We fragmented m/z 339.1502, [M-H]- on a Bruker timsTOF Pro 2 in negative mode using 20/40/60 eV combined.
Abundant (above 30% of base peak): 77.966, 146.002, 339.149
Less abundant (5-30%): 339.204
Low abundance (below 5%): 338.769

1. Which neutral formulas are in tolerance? C13H18F2N8O (+0.9 ppm), C15H24N4O3S (+1.7 ppm), C16H25N2O4P (+6.7 ppm), C12H26Cl2N6O (+8.7 ppm), C11H20N10OS (+9.6 ppm); 46 CHNOPSFCl formulas within 10 ppm
2. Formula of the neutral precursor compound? C15H24N4O3S
3. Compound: rac-1-{3-[(3aR,6aR)-3,3-dimethyl-octahydrocyclopenta[b]pyrrol-1-yl]-3-oxopropyl}-1H-pyrazole-4-sulfonamide
4. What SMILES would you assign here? CC1(C)CN(C(=O)CCn2cc(S(N)(=O)=O)cn2)C2CCCC21
